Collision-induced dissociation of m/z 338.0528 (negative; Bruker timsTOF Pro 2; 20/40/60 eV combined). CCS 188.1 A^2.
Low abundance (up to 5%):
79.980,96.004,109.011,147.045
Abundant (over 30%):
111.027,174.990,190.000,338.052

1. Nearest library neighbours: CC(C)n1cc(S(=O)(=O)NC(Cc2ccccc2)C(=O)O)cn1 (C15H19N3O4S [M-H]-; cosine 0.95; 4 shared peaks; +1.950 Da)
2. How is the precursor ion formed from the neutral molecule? [M-H]-
3. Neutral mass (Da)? 339.0599
4. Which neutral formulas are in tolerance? C15H17NO4S2 (+0.5 ppm), C11H13F3N3O4P (+1.5 ppm), C8H6F5N9O (-4.3 ppm); 93 CHNOPSFCl formulas within 10 ppm
5. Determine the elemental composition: C15H17NO4S2
6. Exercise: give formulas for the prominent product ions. 190.000 C6H8NO2S2-; 174.990 C6H7O2S2-; 147.045 C9H7O2-; 111.027 C6H7S-; 79.980 H2NO2S-
7. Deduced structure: Cc1cc(S(=O)(=O)NC(Cc2ccccc2)C(=O)O)c(C)s1
